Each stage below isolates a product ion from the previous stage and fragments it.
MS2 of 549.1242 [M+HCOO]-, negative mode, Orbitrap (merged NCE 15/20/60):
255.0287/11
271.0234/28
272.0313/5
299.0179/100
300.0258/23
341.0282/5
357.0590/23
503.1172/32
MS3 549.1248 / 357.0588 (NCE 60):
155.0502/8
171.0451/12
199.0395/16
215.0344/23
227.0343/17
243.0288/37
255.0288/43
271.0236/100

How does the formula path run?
C25H25O14-, minus C7H12O6 gives C18H13O8-
Q: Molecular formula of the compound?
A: C24H24O12
Q: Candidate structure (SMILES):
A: COc1cc(O)c2c(=O)c(OC3OC(C)C(O)C(O)C3O)c(-c3ccc(O)cc3)oc2c1OC(C)=O
